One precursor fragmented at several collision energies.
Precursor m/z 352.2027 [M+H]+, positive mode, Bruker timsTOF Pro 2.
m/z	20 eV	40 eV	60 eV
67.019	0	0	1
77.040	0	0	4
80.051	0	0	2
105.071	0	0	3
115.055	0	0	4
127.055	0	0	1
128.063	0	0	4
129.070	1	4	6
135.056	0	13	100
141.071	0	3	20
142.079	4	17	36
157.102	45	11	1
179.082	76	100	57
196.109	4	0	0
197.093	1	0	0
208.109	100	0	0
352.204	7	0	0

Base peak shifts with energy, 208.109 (C10H14N3O2+) first, then 135.056 (C7H7N2O+) at the top of the ramp.
List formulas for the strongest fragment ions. 208.109 C10H14N3O2+; 179.082 C9H11N2O2+; 157.102 C12H13+; 142.079 C11H10+; 141.071 C11H9+; 135.056 C7H7N2O+. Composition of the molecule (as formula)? C21H25N3O2. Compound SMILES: CC1Cc2c(C(=O)N3CC=C(c4cccc(C)c4)CC3)n[nH]c2C(C)O1.
